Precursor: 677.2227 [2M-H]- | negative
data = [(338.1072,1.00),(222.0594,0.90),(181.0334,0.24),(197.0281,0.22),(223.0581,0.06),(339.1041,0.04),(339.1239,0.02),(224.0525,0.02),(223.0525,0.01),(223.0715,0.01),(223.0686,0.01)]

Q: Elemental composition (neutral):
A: C16H21NO5S
Q: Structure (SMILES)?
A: O1CC(C(=O)O)N(S(=O)(=O)c2ccc(C3CC3)cc2)CC1(C)C
Q: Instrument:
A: Bruker timsTOF Pro 2
Q: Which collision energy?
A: 40 eV
Q: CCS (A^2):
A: 245.4
